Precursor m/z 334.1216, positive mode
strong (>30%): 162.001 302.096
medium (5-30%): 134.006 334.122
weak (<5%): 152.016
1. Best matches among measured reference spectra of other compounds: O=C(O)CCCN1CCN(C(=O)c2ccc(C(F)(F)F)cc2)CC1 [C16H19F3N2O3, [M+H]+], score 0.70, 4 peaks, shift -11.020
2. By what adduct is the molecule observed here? [M+H]+
3. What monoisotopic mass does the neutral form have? 333.1147
4. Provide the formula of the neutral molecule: C16H19N3O3S
5. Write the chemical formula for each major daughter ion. 302.096 C15H16N3O2S+, 162.001 C8H4NOS+, 134.006 C7H4NS+
6. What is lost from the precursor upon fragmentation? CH4O (methanol) to 302.096
7. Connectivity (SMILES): N1(C(=O)OC)CCC(CNC(=O)c2ccc3ncsc3c2)CC1
8. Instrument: Orbitrap ID-X
9. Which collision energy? merged NCE 15/20/60
